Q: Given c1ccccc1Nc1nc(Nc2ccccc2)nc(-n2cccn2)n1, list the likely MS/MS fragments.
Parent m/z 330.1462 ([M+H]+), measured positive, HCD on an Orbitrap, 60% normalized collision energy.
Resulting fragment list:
Product m/z | Relative intensity | Ion
----- | ----- | -----
262.1083 | 9 | C15H12N5+
245.0817 | 3 | C15H9N4+
220.0866 | 27 | 
170.0709 | 6 | 
162.0656 | 4 | 
144.0551 | 100 | 
119.0599 | 49 | 
117.0443 | 3 | 
105.0443 | 3 | 
95.0487 | 6 | 
92.0490 | 5 | C6H6N+
77.0383 | 4 | C6H5+
69.0443 | 51 | C3H5N2+
